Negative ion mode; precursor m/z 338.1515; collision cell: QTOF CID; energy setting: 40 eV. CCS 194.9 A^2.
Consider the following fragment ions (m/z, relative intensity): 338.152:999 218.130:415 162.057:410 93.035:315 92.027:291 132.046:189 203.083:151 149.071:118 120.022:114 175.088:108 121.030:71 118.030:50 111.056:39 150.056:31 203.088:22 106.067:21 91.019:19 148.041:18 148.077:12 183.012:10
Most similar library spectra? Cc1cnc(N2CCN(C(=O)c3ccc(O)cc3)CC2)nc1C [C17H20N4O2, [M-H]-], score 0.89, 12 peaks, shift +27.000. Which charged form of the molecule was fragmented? [M-H]-. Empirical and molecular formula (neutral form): C19H21N3O3. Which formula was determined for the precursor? C19H20N3O3-. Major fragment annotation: 218.130 C12H16N3O-; 203.083 C11H11N2O2-; 162.057 C9H8NO2-; 132.046 C8H6NO-; 93.035 C6H5O-. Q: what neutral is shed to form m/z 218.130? C7H4O2. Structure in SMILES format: N1(C(=O)c2cc(CC)ccn2)CCN(C(=O)c2ccc(O)cc2)CC1.
